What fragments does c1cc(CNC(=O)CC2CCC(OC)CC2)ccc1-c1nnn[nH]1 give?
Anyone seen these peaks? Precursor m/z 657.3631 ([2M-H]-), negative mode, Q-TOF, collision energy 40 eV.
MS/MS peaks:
- 328.1791 999 (C17H22N5O2-)
- 300.1726 263
- 170.1179 143 (C9H16NO2-)
Collision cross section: 260.4
